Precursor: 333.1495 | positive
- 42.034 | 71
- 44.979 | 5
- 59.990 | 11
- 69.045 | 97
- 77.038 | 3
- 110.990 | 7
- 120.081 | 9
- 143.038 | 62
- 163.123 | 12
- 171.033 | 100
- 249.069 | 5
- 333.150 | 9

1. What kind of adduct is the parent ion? [M+H]+
2. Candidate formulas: C16H26Cl2N2O (0.0 ppm), C17H23F3OS (+0.2 ppm), C15H20N6OS (+0.9 ppm), C12H21FN6O2S (-2.6 ppm), C20H22F2S (+3.6 ppm); 29 CHNOPSFCl formulas within 5 ppm
3. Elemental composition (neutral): C15H20N6OS
4. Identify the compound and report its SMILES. Cc1nnc(SCC(=O)N2CCN(c3ccccc3)CC2)n1N
5. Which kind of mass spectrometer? Orbitrap ID-X, MSn scans merged into one pseudo-MS2
6. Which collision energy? stepped or merged NCE 20/30/40/60
